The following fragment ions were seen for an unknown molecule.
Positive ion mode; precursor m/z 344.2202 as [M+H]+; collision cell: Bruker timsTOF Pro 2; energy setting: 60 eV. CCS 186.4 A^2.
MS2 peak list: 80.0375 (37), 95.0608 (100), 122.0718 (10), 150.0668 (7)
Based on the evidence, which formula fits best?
C17H25N7O
What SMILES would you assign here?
CC(C)n1cnnc1C1CCCN(C(=O)c2cnc(N(C)C)cn2)C1
Compound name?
N,N-dimethyl-5-{3-[4-(propan-2-yl)-4H-1,2,4-triazol-3-yl]piperidine-1-carbonyl}pyrazin-2-amine
